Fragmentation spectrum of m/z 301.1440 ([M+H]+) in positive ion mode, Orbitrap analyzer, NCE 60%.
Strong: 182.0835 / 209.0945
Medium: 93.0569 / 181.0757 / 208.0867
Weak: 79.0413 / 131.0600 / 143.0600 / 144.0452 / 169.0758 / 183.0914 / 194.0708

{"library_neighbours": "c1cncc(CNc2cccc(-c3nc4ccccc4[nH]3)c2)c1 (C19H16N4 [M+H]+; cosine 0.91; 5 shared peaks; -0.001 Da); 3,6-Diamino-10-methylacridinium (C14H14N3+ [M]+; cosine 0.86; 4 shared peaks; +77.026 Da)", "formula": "C19H16N4", "fragments": "209.0945 C13H11N3+, 208.0867 C13H10N3+, 182.0835 C12H10N2+, 181.0757 C12H9N2+, 93.0569 C6H7N+", "groups": "aniline nitrogen; benzene ring; pyridine; imidazole", "smiles": "c1(-c2cn3ccccc3n2)ccc(NCc2cccnc2)cc1"}
